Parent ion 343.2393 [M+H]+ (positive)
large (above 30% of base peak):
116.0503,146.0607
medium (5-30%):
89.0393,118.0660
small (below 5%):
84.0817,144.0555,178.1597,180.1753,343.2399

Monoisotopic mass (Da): 342.2307
So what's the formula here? C21H30N2O2
Major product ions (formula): 180.1753 C12H22N+; 146.0607 C9H8NO+; 118.0660 C8H8N+; 116.0503 C8H6N+; 89.0393 C7H5+
Structure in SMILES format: COc1cc(C#N)ccc1CN1CCCCC1C1CC(C)CCC1O
Which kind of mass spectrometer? Bruker timsTOF Pro 2
CE: 40 eV
